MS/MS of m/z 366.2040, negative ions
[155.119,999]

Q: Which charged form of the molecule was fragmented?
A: [M+HCOO]-
Q: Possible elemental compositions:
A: C17H27N3O3 (+1.7 ppm), C14H28FN3O4 (-1.8 ppm), C15H32NO4P (-3.4 ppm), C17H27F4N (-6.7 ppm), C12H25F2N7O (-9.6 ppm); 15 CHNOPSFCl formulas within 10 ppm
Q: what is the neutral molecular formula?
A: C17H27N3O3
Q: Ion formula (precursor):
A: C18H28N3O5-
Q: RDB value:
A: 6
Q: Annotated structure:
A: Cc1cc(C(C)NC(=O)NCC(=O)NC2CCCCC2)c(C)o1
Q: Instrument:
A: Bruker timsTOF Pro 2
Q: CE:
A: 40 eV
Q: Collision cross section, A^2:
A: 191.5
